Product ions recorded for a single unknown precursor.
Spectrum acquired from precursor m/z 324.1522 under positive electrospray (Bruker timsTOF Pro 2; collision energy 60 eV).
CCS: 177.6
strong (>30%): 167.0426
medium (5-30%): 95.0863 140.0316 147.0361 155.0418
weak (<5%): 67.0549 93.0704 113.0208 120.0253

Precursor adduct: [M+H]+. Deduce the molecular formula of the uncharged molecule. C16H19F2N3O2. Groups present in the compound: amide; alcohol; benzene ring; imidazole; aryl fluoride. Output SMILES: O=C(NCc1nc2c(F)c(F)ccc2[nH]1)C(O)C1CCCCC1.
